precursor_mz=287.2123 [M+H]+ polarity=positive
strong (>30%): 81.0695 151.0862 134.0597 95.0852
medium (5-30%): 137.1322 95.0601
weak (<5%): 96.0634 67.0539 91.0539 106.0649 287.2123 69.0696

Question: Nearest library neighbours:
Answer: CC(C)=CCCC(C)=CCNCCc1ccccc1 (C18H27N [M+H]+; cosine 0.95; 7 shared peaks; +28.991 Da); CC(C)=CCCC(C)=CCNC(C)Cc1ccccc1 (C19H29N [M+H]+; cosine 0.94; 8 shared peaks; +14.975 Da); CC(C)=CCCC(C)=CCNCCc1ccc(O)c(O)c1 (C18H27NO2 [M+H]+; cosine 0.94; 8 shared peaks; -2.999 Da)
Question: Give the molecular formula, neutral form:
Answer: C18H26N2O
Question: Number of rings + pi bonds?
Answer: 7
Question: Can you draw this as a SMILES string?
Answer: C1CCC(NCc2ccc(C(N)=O)cc2)C2(C1)CCCC2
Question: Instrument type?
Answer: Orbitrap ID-X
Question: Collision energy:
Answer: NCE 30
